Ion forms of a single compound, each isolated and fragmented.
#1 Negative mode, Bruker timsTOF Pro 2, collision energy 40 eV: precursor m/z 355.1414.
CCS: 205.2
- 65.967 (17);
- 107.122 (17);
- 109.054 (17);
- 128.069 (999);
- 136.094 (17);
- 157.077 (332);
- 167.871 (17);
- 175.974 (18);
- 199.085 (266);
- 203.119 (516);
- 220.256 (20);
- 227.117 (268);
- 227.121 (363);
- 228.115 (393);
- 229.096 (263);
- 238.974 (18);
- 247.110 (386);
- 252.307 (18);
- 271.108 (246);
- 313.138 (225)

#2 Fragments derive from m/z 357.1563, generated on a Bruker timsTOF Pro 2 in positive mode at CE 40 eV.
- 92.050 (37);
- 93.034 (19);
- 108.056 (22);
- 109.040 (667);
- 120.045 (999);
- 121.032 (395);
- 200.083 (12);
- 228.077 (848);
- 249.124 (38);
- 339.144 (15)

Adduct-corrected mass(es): 356.1487 from 355.1414 as [M-H]-, 356.1490 from 357.1563 as [M+H]+.
formula	C18H20N4O4
fragments	from the [M-H]- precursor, 247.110 C13H15N2O3-, 203.119 C12H15N2O-, 157.077 C10H9N2-
smiles	Cc1cc(C(=O)Nc2ccc(C(=O)N3CCC(C(=O)O)CC3)cc2)n[nH]1
